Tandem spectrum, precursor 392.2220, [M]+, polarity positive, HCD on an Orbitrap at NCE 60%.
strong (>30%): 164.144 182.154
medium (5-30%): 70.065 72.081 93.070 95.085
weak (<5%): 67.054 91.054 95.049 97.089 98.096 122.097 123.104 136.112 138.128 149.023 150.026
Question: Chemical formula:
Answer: C25H30NO3+
Question: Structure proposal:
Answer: O=C(OC1CC2CCC(C1)[N+]21CCCC1)C(O)(c1ccccc1)c1ccccc1
Question: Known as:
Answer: Trospium
